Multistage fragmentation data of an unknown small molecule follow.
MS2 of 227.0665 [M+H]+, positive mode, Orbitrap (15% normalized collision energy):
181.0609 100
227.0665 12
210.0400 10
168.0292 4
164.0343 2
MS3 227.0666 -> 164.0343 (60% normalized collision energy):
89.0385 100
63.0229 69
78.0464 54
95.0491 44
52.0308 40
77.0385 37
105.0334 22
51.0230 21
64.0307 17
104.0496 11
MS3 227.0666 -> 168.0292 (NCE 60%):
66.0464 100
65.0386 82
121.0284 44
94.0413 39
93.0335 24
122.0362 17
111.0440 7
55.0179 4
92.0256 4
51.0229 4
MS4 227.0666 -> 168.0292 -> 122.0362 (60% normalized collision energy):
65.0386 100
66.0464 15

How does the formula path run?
C9H11N2O5+ -(CH5NO2)-> C8H6NO3+
C9H11N2O5+ -(C2H5NO)-> C7H6NO4+ -(NO2)-> C7H6O2+
{"formula": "C9H10N2O5", "smiles": "C(N)(Cc1ccc(O)c([N+](=O)[O-])c1)C(=O)O", "name": "3-Nitro-L-tyrosine"}
